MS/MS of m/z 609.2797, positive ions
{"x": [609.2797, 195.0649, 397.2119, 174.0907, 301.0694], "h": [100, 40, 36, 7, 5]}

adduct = [M+H]+
neutral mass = 608.2734
candidate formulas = C33H40N2O9 (-1.6 ppm), C32H46FO6PS (-2.1 ppm), C30H32F4N10 (-3.8 ppm); 280 CHNOPSFCl formulas within 5 ppm
formula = C33H40N2O9
class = Alkaloids and derivatives > Yohimbine alkaloids
name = reserpine
smiles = COC(=O)C1C2CC3c4[nH]c5cc(OC)ccc5c4CCN3CC2CC(OC(=O)c2cc(OC)c(OC)c(OC)c2)C1OC
instrument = Orbitrap ID-X
collision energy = NCE 20
